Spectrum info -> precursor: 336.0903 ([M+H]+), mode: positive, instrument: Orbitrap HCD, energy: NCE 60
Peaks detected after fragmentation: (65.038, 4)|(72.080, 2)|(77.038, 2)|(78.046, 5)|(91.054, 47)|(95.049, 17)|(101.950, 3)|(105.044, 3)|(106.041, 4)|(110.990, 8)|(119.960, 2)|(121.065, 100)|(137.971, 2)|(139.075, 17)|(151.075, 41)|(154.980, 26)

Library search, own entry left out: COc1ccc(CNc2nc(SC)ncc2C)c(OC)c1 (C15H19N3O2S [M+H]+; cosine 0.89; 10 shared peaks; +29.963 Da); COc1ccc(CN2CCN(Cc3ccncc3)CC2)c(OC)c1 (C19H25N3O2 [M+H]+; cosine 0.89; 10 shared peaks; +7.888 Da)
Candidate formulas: C8H19ClFN5O4S (0.0 ppm), C16H17NO5S (+0.8 ppm), C14H19F2NO2S2 (+1.5 ppm), C11H24Cl2NO4P (+3.1 ppm), C17H10FN5O2 (+3.5 ppm); 40 CHNOPSFCl formulas within 5 ppm
Anyone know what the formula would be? C16H17NO5S
Signature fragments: 121.065 = methoxybenzyl, 91.054 = benzyl/tropylium, 77.038 = phenyl
Enter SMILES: COc1ccc(CN(C)C(=O)c2ccc(C(=O)O)s2)c(OC)c1
